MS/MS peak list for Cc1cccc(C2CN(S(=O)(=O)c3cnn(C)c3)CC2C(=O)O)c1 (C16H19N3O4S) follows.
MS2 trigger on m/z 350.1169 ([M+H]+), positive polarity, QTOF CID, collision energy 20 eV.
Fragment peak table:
350.116:181[C16H20N3O4S+] 332.107:799[C16H18N3O3S+] 250.054:158[C12H12NO3S+] 222.059:999[C11H12NO2S+] 186.093:395[C12H12NO+] 159.081:274[C11H11O+] 145.007:447[C4H5N2O2S+] 83.062:101[C4H7N2+]
CCS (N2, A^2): 268.6
